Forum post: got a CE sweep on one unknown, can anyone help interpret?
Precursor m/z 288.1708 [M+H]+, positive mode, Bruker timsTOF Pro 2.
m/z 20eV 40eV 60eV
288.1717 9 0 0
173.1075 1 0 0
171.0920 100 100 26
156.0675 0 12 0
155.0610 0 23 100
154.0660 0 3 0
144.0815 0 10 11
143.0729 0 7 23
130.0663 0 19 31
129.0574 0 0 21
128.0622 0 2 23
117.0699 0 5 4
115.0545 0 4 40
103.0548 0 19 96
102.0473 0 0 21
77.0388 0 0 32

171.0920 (C11H11N2+) is most intense at low collision energy but is overtaken by 155.0610 (C10H7N2+) at high collision energy.
1. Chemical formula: C16H21N3O2
2. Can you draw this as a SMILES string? Cn1cc(-c2cccc(CNC3(CO)CCOC3)c2)cn1
